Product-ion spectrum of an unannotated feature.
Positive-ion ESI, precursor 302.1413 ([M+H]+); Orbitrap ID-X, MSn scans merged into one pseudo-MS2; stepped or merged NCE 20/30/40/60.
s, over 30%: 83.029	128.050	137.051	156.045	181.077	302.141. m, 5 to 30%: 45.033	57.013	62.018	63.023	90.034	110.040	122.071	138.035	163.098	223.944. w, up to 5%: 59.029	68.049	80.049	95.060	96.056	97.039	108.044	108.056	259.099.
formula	C15H16FN5O
smiles	Cc1cc(F)cnc1C(=O)N1CCN(c2ncccn2)CC1
